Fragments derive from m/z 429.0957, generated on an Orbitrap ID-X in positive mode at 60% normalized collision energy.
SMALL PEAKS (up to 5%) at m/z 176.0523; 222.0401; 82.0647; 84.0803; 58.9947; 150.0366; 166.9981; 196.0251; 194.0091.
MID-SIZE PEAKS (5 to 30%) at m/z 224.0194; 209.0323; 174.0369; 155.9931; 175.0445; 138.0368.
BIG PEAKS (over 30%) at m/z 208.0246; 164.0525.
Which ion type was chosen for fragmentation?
[M+H]+
Formula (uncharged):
C18H24N2O4S3
Annotation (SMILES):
CCOC(=O)C1CCCN(S(=O)(=O)c2cc(-c3nc(C)c(C)s3)sc2C)C1
Name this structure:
ETHYL 1-{[5-(4,5-DIMETHYL-1,3-THIAZOL-2-YL)-2-METHYLTHIOPHEN-3-YL]SULFONYL}PIPERIDINE-3-CARBOXYLATE
